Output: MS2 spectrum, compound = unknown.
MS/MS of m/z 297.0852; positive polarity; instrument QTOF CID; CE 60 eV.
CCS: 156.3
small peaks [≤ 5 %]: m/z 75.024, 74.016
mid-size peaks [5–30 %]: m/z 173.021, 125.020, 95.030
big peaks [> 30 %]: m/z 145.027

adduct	[M+H]+
precursor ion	C14H12F3N2O2+
fragments	173.021 C8H4F3O+, 145.027 C7H4F3+, 125.020 C7H3F2+
formula	C14H11F3N2O2
smiles	Cn1cccc(NC(=O)c2ccccc2C(F)(F)F)c1=O
